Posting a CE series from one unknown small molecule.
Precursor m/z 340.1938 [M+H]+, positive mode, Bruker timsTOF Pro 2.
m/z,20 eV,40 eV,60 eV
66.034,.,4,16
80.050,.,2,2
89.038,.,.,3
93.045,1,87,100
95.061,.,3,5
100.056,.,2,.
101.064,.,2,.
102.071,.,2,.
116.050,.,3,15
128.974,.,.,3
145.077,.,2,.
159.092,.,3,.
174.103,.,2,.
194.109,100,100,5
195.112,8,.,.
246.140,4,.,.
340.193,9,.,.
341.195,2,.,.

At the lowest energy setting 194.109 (C10H13FN3+) is the base peak; at the highest, 93.045 (C5H5N2+) is.
- Exercise: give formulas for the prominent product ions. 194.109 C10H13FN3+, 116.050 C8H6N+, 93.045 C5H5N2+, 66.034 C4H4N+
- Based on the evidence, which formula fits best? C19H22FN5
- Putative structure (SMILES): CN(Cc1cccc(C#N)c1)CC1CC(F)CN1Cc1cncnc1
